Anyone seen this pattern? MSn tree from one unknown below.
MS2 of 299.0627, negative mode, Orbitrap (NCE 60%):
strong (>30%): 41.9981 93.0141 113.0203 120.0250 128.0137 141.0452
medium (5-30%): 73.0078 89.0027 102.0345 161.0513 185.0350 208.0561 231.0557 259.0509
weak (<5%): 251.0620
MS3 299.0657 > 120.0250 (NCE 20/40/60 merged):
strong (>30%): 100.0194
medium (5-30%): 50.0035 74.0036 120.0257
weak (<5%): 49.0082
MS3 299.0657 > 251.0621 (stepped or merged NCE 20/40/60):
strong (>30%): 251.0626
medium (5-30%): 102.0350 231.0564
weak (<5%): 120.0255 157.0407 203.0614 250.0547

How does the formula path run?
C16H9F2N2O2- -(C9H6FNO2)-> C7H3FN-
C16H9F2N2O2- -(CHFO)-> C15H8FN2O-
- Determine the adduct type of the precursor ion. [M-H]-
- Empirical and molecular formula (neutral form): C16H10F2N2O2
- Structure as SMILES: O=C(Nc1nc(-c2ccccc2)co1)c1ccc(F)cc1F
